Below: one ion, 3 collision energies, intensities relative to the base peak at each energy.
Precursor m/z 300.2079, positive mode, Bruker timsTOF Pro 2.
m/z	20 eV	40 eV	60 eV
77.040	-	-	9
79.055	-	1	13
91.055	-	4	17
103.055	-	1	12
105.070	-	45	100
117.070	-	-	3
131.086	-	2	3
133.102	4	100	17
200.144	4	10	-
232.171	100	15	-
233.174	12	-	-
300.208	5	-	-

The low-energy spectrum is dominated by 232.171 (C15H22NO+), the high-energy spectrum by 105.070 (C8H9+).
Adduct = [M+H]+
Fragments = 232.171 C15H22NO+, 200.144 C14H18N+, 133.102 C10H13+, 105.070 C8H9+, 103.055 C8H7+, 91.055 C7H7+, 79.055 C6H7+
Formula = C18H25N3O
Smiles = CCc1ccc(CCN2CC(OC)CC2c2ncc[nH]2)cc1
Name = 2-[(4R)-1-[2-(4-ethylphenyl)ethyl]-4-methoxypyrrolidin-2-yl]-1H-imidazole
